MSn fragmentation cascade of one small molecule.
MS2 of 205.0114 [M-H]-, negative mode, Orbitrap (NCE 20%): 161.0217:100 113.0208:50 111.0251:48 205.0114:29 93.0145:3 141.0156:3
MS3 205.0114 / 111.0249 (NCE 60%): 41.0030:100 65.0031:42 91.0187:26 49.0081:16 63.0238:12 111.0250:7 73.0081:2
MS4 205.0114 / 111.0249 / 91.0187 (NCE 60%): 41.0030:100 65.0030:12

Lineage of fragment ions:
C8H4F3O3-, minus C2F2O2 gives C6H4FO-, minus FH gives C6H3O-
1. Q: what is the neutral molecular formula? C8H5F3O3
2. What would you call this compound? 3-(difluoromethoxy)-5-fluorobenzoic acid
3. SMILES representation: O=C(O)c1cc(F)cc(OC(F)F)c1
